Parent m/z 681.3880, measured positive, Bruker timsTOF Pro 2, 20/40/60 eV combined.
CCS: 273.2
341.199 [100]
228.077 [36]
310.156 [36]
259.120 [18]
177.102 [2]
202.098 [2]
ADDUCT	[2M+H]+
FORMULA	C19H24N4O2
FRAGMENTS	341.199 C19H25N4O2+; 310.156 C18H20N3O2+; 259.120 C13H15N4O2+; 228.077 C12H10N3O2+
RDBE	10
SMILES	CNC(=O)c1cccc(NC(=O)c2cnn(C3CCCCC3)c2)c1C
NAME	1-cyclohexyl-N-[2-methyl-3-(methylcarbamoyl)phenyl]-1H-pyrazole-4-carboxamide
